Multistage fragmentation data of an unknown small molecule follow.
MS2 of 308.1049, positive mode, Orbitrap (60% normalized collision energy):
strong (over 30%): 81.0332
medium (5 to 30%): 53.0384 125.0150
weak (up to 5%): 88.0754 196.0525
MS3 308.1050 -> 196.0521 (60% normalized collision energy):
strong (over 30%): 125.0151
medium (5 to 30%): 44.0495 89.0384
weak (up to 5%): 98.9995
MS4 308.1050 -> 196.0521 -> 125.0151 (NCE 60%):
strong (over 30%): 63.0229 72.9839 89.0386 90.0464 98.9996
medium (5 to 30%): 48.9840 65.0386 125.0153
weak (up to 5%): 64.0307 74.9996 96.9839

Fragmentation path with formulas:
C16H19ClNO3+ -(C6H8O2)-> C10H11ClNO+ -(C3H5NO)-> C7H6Cl+
How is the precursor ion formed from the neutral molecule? [M+H]+
Formula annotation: C16H18ClNO3
What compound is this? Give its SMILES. N(CCOC)(Cc1ccoc1)C(=O)Cc1ccccc1Cl
